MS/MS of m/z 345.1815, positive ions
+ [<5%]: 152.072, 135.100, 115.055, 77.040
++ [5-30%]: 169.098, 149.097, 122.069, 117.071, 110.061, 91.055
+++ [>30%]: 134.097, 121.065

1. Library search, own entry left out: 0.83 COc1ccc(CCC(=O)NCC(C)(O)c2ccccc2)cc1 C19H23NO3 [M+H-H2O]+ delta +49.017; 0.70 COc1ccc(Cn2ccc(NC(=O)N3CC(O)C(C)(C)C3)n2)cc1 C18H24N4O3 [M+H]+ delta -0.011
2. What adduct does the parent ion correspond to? [M+H]+
3. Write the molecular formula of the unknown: C19H24N2O4
4. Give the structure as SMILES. CCC(NC(=O)CCc1c(C)noc1C)(C(=O)OC)c1ccccc1
5. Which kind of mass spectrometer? Bruker timsTOF Pro 2
6. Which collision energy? 40 eV
7. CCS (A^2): 177.5
